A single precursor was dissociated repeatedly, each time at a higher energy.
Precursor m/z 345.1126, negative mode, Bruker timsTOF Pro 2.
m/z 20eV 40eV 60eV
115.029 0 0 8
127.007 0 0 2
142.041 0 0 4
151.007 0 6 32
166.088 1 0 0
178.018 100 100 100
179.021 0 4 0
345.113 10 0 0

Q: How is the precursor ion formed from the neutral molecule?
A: [M-H]-
Q: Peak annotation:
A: 178.018 C8H5ClN3-
Q: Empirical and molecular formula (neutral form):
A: C17H19ClN4O2
Q: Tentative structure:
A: CC(NC(=O)C1CCCC1)C(=O)Nc1ccc2cc(Cl)cnc2n1
